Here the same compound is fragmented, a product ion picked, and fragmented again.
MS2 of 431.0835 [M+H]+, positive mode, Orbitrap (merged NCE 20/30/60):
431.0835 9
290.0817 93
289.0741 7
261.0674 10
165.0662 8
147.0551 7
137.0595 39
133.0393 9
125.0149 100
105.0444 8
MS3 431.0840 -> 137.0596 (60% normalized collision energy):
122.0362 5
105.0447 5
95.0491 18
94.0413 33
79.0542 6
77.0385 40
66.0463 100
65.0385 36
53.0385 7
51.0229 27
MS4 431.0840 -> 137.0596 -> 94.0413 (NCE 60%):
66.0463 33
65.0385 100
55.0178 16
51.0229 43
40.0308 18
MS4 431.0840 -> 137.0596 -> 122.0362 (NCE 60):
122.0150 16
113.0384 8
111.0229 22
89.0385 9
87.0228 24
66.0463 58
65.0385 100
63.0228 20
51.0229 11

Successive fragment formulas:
C21H20ClN2O4S+ -(C13H11ClN2O2S)-> C8H9O2+ -(C2H3O)-> C6H6O+
C21H20ClN2O4S+ -(C13H11ClN2O2S)-> C8H9O2+ -(CH3)-> C7H6O2+
Empirical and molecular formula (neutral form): C21H19ClN2O4S
Give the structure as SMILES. COc1cccc(C=NNS(=O)(=O)c2ccccc2)c1OCc1cccc(Cl)c1
